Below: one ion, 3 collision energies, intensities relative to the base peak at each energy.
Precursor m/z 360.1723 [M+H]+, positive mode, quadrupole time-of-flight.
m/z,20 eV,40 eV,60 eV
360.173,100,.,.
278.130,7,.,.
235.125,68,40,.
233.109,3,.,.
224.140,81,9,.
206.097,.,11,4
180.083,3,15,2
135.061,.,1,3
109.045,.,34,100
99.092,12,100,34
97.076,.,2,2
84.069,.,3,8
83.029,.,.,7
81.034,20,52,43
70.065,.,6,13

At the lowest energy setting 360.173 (C19H23FN3O3+) is the base peak; at the highest, 109.045 (C7H6F+) is.
Elemental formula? C19H22FN3O3. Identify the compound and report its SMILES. O=C(CN1CCN(C(=O)Cc2ccccc2F)CC1)NCc1ccco1. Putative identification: 2-{4-[2-(2-fluorophenyl)acetyl]piperazin-1-yl}-N-[(furan-2-yl)methyl]acetamide.
